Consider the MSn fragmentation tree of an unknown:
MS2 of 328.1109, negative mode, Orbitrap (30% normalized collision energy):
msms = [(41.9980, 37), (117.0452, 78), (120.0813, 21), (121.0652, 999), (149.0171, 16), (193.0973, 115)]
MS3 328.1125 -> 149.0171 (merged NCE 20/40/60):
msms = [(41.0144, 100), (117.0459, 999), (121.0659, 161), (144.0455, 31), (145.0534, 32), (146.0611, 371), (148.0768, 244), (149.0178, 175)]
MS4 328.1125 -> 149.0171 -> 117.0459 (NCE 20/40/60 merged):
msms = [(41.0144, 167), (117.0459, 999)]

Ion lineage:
C17H18N3O2S- -(C10H13NO2)-> C7H5N2S- -(S)-> C7H5N2-
Question: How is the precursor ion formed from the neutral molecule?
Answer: [M-H]-
Question: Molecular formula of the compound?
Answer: C17H19N3O2S
Question: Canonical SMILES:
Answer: Cc1ccc(C)c(OCC(=O)NNC(=S)Nc2ccccc2)c1
Question: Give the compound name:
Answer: 2-[(2,5-dimethylphenoxy)acetyl]-N-phenylhydrazinecarbothioamide
